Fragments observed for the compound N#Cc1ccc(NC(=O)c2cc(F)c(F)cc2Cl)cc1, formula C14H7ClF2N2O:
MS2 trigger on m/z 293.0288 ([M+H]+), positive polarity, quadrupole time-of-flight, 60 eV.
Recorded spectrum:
96.9841(51)
112.0121(33)
146.9812(100)
174.9765(21)
174.9871(20)
